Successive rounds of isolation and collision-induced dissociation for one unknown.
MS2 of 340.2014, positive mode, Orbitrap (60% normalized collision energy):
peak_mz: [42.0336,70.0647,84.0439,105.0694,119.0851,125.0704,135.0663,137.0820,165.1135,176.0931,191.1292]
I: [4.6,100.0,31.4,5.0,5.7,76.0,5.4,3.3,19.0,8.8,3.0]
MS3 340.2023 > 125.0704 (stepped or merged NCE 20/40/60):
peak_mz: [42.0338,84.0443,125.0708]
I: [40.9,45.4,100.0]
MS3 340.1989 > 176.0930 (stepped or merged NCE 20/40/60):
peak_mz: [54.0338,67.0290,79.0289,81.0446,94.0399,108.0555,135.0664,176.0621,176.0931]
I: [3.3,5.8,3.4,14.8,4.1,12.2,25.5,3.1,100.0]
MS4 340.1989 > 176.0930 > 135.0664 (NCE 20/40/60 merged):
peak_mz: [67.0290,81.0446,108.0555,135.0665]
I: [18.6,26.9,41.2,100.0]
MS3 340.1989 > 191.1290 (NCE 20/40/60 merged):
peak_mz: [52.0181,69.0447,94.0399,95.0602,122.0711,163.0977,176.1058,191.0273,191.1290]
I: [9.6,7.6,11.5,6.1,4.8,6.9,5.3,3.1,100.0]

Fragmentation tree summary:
C20H26N3O2+ -(C14H17NO)-> C6H9N2O+
C20H26N3O2+ -(C10H14NO)-> C10H12N2O+
C20H26N3O2+ -(C8H9N2O)-> C12H17NO+
ADDUCT: [M+H]+
FORMULA: C20H25N3O2
SMILES: Cc1cccc(CCC(=O)N2CCC(Oc3cc(C)nc(C)n3)C2)c1
